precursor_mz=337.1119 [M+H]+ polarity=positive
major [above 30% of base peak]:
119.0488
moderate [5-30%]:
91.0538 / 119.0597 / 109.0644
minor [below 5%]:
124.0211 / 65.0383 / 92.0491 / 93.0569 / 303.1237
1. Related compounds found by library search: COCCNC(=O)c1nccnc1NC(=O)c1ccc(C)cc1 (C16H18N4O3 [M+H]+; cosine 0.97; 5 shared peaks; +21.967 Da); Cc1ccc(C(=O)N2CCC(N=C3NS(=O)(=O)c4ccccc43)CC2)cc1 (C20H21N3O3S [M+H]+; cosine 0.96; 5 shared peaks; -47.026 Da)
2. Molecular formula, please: C18H16N4OS
3. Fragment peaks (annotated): 124.0211 C6H6NS+, 119.0488 C8H7O+, 91.0538 C7H7+
4. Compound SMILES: Cc1ccc(C(=O)Nc2ccc(SCc3cccnc3)nn2)cc1
5. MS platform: Orbitrap ID-X
6. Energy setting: NCE 60
